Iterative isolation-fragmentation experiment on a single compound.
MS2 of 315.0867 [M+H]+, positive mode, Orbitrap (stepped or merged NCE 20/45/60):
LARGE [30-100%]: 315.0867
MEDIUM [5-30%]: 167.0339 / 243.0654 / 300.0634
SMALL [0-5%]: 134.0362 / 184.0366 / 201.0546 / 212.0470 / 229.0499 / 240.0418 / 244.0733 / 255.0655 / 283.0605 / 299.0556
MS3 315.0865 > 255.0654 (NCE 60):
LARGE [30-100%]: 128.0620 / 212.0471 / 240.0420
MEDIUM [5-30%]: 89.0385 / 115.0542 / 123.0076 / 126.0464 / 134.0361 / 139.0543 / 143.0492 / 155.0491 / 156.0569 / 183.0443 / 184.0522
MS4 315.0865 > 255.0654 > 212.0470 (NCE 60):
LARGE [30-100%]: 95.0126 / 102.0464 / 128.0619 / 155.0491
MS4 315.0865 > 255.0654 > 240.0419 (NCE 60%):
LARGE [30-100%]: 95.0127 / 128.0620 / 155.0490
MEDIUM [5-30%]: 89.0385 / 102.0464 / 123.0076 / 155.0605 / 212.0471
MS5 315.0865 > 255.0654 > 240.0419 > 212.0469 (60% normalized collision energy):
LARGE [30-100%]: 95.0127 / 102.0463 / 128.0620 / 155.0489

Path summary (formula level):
C17H15O6+ -(C2H4O2)-> C15H11O4+ -(C2H3O)-> C13H8O3+
C17H15O6+ -(C2H4O2)-> C15H11O4+ -(CH3)-> C14H8O4+ -(CO)-> C13H8O3+
1. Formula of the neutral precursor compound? C17H14O6
2. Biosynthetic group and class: Shikimates and Phenylpropanoids; Isoflavonoids
3. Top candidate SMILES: COc1ccc(-c2coc3cc(O)c(OC)cc3c2=O)cc1O
4. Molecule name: Odoratin
5. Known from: Dipteryx odorata, Astragalus mongholicus, Astragalus membranaceus, Dalbergia parviflora and 2 more
